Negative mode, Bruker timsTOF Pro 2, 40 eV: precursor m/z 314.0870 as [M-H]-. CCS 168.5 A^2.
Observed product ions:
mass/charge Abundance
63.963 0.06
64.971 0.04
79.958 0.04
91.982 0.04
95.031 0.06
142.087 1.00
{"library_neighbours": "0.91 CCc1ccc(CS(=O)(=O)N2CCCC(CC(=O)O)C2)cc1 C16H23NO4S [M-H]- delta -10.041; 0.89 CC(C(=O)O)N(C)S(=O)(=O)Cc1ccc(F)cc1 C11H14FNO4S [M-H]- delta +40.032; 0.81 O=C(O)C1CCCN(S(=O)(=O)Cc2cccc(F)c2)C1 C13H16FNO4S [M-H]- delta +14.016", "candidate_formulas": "C14H18FNO4S (+0.7 ppm), C11H19F2NO5S (-2.9 ppm), C9H13F4N5O3 (-3.7 ppm), C15H19F2NS2 (+5.0 ppm), C14H15F2NO5 (+7.8 ppm); 45 CHNOPSFCl formulas within 10 ppm", "formula": "C14H18FNO4S", "name": "2-[(3R)-1-[(4-fluorophenyl)methanesulfonyl]piperidin-3-yl]acetic acid", "smiles": "O=C(O)CC1CCCN(S(=O)(=O)Cc2ccc(F)cc2)C1"}
